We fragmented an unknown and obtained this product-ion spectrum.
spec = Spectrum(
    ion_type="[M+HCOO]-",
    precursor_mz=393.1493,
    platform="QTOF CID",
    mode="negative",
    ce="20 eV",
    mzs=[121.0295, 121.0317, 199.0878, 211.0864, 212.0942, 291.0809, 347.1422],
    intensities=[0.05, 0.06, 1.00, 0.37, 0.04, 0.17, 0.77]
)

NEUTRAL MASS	348.1508
FORMULA	C18H24N2O3S
GROUPS	urea, benzene ring
SMILES	CC(C)(C)S(=O)(=O)CCNC(=O)NCc1ccc2ccccc2c1
